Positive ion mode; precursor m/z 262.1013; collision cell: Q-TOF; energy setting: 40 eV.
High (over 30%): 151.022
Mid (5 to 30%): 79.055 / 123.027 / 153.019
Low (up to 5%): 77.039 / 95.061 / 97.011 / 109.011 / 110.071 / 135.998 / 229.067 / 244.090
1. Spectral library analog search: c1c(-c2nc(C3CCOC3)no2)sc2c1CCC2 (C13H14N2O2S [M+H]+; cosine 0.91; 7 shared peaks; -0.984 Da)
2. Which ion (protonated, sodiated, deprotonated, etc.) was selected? [M+H]+
3. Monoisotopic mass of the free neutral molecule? 261.0936
4. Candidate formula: C13H15N3OS
5. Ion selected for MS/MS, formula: C13H16N3OS+
6. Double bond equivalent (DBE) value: 8
7. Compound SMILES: CSc1ccc(C(=O)Nc2c(C)n[nH]c2C)cc1
